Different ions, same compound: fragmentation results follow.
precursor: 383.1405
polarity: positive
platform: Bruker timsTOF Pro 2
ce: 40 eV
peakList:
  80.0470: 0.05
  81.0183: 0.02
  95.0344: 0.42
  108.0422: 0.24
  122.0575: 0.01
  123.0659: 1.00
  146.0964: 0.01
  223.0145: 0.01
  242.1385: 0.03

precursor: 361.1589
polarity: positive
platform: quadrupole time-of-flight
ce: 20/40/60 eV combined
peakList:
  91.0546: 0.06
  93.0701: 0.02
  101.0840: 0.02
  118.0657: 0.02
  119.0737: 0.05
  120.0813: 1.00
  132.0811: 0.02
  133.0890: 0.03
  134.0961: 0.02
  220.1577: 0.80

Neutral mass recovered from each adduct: 360.1513 from 383.1405 as [M+Na]+; 360.1516 from 361.1589 as [M+H]+.
- From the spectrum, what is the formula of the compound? C19H24N2O3S
- Main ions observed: from the [M+H]+ precursor, 220.1577 C13H20N2O+; 120.0813 C8H10N+; 119.0737 C8H9N+; 91.0546 C7H7+
- Enter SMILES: CCCNC(=O)CCN(c1ccc(C)cc1)S(=O)(=O)c1ccccc1
